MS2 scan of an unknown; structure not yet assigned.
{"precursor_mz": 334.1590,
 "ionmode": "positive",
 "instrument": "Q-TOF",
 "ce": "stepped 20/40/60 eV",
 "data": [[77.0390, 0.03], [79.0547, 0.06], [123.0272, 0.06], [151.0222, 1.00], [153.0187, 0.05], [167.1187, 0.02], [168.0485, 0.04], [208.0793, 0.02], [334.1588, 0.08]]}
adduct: [M+H]+
formula: C17H23N3O2S
smiles: CC(C)(NC(=O)c1cc2c(s1)CCC2)c1noc(C(C)(C)C)n1
name: N-[2-(5-tert-butyl-1,2,4-oxadiazol-3-yl)propan-2-yl]-4H,5H,6H-cyclopenta[b]thiophene-2-carboxamide
